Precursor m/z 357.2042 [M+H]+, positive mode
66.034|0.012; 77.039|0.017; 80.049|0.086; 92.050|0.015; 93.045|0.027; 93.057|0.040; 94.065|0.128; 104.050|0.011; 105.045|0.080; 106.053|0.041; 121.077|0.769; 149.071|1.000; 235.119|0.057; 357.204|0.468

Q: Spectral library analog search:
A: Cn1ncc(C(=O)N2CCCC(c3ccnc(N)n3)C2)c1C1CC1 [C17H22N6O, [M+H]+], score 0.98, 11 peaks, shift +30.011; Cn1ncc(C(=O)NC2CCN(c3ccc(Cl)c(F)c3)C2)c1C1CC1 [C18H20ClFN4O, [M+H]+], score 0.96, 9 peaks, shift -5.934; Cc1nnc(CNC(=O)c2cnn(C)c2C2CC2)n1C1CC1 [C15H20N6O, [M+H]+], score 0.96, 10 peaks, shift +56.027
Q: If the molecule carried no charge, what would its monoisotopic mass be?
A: 356.1961
Q: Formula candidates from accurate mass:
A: C12H30Cl2N8 (-0.4 ppm), C18H24N6O2 (+2.4 ppm), C13H24F4N6O (+6.0 ppm), C13H22F2N10 (-7.8 ppm), C11H29N6O5P (+9.0 ppm); 48 CHNOPSFCl formulas within 10 ppm
Q: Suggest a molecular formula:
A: C18H24N6O2
Q: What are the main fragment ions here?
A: 149.071 C8H9N2O+; 121.077 C7H9N2+; 80.049 C5H6N+
Q: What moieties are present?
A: amide; pyrrolidine; pyrazole; pyrimidine
Q: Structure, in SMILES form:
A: CN(C)c1nc(O)cc(C2CCN(C(=O)c3cnn(C)c3C3CC3)C2)n1
Q: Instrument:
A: Bruker timsTOF Pro 2
Q: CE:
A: stepped 20/40/60 eV
Q: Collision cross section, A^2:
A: 183.8
